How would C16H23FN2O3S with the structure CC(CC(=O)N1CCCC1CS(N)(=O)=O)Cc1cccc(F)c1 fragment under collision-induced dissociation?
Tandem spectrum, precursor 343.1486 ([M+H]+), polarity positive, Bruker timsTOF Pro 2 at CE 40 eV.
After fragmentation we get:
Major	109.0456 [C7H6F+] 148.0435 [C5H10NO2S+] 165.0701 161.0772 [C11H10F+]
Moderate	70.0655 [C4H8N+] 84.0811 [C5H10N+] 179.0871 [C11H12FO+] 146.0538 [C10H7F+]
Minor	123.0613 [C8H8F+] 151.0930 [C10H12F+] 262.1612 [C16H21FNO+] 150.0389 149.0763 [C10H10F+] 167.0660 135.0605 [C9H8F+]
Ion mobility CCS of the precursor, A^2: 170.1
